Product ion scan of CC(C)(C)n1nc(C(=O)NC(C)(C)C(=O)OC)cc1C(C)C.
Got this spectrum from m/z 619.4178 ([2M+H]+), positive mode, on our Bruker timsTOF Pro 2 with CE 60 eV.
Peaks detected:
TALL [above 30% of base peak]: 194.1294,137.0708
MEDIUM [5-30%]: 136.0867,222.1235
SHORT [below 5%]: 255.1487,136.0907,177.1008,195.1381
